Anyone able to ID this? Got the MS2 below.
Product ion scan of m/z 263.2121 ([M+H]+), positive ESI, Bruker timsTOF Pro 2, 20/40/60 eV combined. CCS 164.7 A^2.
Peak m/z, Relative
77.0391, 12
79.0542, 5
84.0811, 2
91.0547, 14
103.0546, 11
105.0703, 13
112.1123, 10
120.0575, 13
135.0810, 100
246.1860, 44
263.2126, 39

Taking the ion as [M+H]+, the neutral mass is 263.2121 - 1.0073 = 262.2048 Da.
Within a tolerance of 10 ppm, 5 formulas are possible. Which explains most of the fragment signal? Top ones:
C16H26N2O +1.2 ppm, 100%
C13H27FN2O2 -3.2 ppm, 5%
C14H31O2P -5.1 ppm, 0%
C9H23FN8 +7.1 ppm, 5%
Top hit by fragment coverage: C16H26N2O [+1.2 ppm, RDBE 5]
MS2 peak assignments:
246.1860 C16H24NO+, loss of ammonia (H3N)
135.0810 C9H11O+, loss of C7H16N2
120.0575 C8H8O+, loss of C8H19N2
105.0703 C8H9+, loss of C8H18N2O
91.0547 C7H7+, loss of C9H20N2O; benzyl/tropylium
Substructure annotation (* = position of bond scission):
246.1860 *C(C)C1CCCCN1Cc1ccc(C)c(OC)c1
135.0810 *Cc1ccc(C)c(OC)c1
120.0575 *c1ccc(C)c(OC)c1
105.0703 *Cc1ccc(C)c(*)c1
Structure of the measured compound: 1-{1-[(3-methoxy-4-methylphenyl)methyl]piperidin-2-yl}ethan-1-amine, C16H26N2O, COc1cc(CN2CCCCC2C(C)N)ccc1C.
